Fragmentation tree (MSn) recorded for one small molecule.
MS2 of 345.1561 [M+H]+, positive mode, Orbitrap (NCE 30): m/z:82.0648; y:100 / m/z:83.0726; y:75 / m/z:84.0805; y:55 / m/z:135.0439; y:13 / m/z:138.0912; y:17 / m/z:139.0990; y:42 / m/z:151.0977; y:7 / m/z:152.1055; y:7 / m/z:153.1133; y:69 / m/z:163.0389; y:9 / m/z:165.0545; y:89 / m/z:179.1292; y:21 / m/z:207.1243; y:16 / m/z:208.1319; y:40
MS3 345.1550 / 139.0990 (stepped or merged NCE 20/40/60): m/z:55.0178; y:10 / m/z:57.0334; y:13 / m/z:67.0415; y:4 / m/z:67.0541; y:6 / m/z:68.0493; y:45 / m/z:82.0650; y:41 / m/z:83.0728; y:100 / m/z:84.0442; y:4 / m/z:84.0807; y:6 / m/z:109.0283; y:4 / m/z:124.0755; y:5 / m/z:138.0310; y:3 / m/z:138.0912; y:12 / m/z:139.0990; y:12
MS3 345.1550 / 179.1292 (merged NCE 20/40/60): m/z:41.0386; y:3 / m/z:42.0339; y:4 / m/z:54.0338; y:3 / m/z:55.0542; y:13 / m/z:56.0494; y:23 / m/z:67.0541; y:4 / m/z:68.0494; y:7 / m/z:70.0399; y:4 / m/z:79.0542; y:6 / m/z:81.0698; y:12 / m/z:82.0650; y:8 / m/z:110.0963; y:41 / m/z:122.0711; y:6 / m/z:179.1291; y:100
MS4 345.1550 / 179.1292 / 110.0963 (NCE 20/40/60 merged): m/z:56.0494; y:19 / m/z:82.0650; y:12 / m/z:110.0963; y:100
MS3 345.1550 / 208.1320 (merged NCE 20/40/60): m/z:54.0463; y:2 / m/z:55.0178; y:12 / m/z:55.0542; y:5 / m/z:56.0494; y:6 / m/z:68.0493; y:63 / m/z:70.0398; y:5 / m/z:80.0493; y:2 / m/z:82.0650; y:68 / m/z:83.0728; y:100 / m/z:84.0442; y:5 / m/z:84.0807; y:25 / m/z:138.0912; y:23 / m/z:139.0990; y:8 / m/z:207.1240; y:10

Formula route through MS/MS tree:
C17H21N4O4+, minus C9H8N3O3 gives C8H13NO+
C17H21N4O4+, minus C8H6O4 gives C9H15N4+, minus C2H3N3 gives C7H12N+
C17H21N4O4+, minus C7H5O3 gives C10H16N4O+
What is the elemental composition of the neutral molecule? C17H20N4O4. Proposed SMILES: CC(Oc1ccc2c(c1)OCO2)C(=O)N1CCC(n2nccn2)CC1.
